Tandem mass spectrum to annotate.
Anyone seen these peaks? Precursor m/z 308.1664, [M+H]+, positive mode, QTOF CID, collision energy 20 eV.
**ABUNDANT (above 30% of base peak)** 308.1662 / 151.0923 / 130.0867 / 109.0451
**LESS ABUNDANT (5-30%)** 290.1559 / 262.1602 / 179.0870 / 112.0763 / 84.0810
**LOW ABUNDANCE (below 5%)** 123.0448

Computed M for [M+H]+: 308.1664 - 1.0073 = 307.1591
Formula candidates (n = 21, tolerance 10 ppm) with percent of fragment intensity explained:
C17H22FNO3 +2.4 ppm, 100%
C11H23FN5O2P +5.8 ppm, 94%
C20H21NO2 +6.2 ppm, 65%
C10H19F2N7O2 +7.5 ppm, 100%
C12H25N3O4S +8.3 ppm, 56%
Equally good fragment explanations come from C17H22FNO3 and C10H19F2N7O2. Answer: C17H22FNO3, with +2.4 ppm error and RDBE 7.
Can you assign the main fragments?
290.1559 C17H21FNO2+, loss of water (H2O)
179.0870 C11H12FO+, loss of C6H11NO2
151.0923 C10H12F+, loss of C7H11NO3
130.0867 C6H12NO2+, loss of C11H11FO
109.0451 C7H6F+, loss of C10H17NO3; fluorobenzyl
Bond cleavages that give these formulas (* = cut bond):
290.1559 *C(=O)C1CCCN(C(=O)C(C)CCc2ccccc2F)C1
179.0870 *C(=O)C(C)CCc1ccccc1F
151.0923 *C(C)CCc1ccccc1F
130.0867 *N1CCCC(C(=O)O)C1
Hit: 1-[4-(2-fluorophenyl)-2-methylbutanoyl]piperidine-3-carboxylic acid, C17H22FNO3, CC(CCc1ccccc1F)C(=O)N1CCCC(C(=O)O)C1
